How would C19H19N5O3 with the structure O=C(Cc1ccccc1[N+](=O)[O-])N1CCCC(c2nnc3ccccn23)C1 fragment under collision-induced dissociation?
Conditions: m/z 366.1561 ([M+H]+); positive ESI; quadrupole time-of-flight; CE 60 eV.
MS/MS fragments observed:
mz_array = [78.047,93.045,94.053,132.056,133.064,134.071,136.040,146.072,172.087,174.103,186.103]
intensity_array = [25,19,10,15,18,8,11,30,12,100,7]
Ion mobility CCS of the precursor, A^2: 173.4
